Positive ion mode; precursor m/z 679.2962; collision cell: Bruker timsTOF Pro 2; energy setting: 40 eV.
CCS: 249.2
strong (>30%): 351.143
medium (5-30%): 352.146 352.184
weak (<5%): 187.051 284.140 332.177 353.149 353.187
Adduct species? [2M+Na]+. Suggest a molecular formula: C17H20N4O3. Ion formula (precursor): C34H40N8NaO6+. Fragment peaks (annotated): 351.143 C17H20N4NaO3+. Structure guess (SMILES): NC(=O)C1(NC(=O)Cn2ncc3ccccc3c2=O)CCCCC1.
